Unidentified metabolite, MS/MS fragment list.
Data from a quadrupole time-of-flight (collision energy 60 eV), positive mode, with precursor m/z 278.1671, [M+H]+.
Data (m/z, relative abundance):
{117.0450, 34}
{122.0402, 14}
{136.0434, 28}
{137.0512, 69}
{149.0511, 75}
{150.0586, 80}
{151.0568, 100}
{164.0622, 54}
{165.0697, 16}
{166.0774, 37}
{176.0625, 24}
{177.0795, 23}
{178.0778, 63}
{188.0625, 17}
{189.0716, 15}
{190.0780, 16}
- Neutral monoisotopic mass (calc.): 277.1590
- Parent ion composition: C15H21FN3O+
- The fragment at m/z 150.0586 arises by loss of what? C7H14NO
- Identify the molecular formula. C15H20FN3O
- Does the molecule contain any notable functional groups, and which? alcohol, aniline nitrogen, benzene ring, imidazole, aryl fluoride
- SMILES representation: Cn1c(N2CCCCC(CO)C2)nc2c(F)cccc21
- What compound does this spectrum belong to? [1-(4-fluoro-1-methyl-1H-1,3-benzodiazol-2-yl)azepan-3-yl]methanol
